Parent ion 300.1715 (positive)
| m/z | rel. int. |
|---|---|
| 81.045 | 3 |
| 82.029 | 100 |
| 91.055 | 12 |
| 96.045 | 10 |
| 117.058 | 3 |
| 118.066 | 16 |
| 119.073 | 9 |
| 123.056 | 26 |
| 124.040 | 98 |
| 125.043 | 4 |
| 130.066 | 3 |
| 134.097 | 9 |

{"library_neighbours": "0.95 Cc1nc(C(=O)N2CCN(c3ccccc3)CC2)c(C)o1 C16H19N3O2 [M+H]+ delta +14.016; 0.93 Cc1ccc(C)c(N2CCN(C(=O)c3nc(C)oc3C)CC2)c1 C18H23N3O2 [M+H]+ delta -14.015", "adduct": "[M+H]+", "neutral_mass": "299.1634", "formula": "C17H21N3O2", "fragments": "124.040 C6H6NO2+, 123.056 C6H7N2O+, 118.066 C8H8N+, 91.055 C7H7+, 82.029 C4H4NO+", "rdbe": "9", "groups": "amide, aniline nitrogen, benzene ring, piperazine", "smiles": "Cc1cccc(N2CCN(C(=O)c3nc(C)oc3C)CC2)c1", "instrument": "Bruker timsTOF Pro 2", "collision_energy": "60 eV", "ccs": "177.4"}
